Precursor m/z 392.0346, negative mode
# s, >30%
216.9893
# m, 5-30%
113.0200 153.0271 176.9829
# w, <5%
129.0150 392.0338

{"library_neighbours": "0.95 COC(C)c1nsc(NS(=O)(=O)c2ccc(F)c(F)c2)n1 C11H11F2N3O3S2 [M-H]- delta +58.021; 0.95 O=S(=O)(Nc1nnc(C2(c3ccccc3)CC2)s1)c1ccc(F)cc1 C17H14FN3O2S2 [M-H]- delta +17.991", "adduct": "[M-H]-", "neutral_mass": "393.0417", "formula": "C17H13F2N3O2S2", "fragments": "176.9829 C6H3F2O2S-; 113.0200 C6H3F2-", "rdbe": "12", "groups": "sulfonamide; benzene ring; aryl fluoride", "smiles": "O=S(=O)(Nc1nnc(C2(c3ccccc3)CC2)s1)c1cc(F)cc(F)c1", "instrument": "Bruker timsTOF Pro 2", "collision_energy": "40 eV", "ccs": "187.3"}
